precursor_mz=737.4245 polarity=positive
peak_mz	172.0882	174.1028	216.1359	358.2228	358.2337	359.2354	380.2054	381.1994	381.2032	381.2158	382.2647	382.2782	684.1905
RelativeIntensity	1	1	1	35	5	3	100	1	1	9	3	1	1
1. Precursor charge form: [2M+Na]+
2. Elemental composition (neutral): C19H27N5O2
3. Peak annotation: 380.2054 C19H27N5NaO2+
4. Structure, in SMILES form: CN(C)C(=O)CC1(O)CCCN(Cc2cn(C)nc2-c2cccnc2)C1
5. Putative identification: 2-(3-hydroxy-1-{[1-methyl-3-(pyridin-3-yl)-1H-pyrazol-4-yl]methyl}piperidin-3-yl)-N,N-dimethylacetamide
6. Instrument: Bruker timsTOF Pro 2
7. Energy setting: 40 eV
8. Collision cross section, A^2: 267.3
